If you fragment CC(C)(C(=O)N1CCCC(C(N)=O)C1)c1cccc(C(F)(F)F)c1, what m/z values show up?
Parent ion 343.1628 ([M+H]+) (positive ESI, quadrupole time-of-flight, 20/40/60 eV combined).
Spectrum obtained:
moderate: 84.081 [C5H10N+]	112.076 [C6H10NO+]	129.103 [C6H13N2O+]	298.142 [C16H19F3NO+]
intense: 159.042	187.074 [C10H10F3+]	326.137 [C17H19F3NO2+]	343.163 [C17H22F3N2O2+]
